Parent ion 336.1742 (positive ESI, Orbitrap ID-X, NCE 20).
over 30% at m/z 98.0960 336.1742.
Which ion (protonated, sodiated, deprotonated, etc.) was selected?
[M+H]+
Precursor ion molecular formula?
C17H26N3O2S+
Composition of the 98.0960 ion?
C6H12N+
Neutral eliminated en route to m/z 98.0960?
C11H14N2O2S
Which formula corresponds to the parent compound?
C17H25N3O2S
What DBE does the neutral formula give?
7
Best-matching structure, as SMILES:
CN1CCC(c2c[nH]c3ccc(CCS(=O)(=O)NC)cc23)CC1
Compound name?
naratriptan
